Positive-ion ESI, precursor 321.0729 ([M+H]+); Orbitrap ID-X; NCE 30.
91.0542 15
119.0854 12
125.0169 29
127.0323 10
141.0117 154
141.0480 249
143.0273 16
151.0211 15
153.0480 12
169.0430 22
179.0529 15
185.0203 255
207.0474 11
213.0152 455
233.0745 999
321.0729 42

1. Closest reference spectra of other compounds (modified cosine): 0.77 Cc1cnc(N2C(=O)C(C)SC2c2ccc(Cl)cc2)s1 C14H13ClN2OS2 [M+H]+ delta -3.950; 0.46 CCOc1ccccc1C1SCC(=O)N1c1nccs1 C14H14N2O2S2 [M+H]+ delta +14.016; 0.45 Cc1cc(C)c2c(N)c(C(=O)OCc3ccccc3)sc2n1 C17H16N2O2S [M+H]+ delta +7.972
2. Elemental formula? C15H16N2O2S2
3. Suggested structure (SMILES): COc1ccccc1C1SC(C)C(=O)N1c1ncc(C)s1
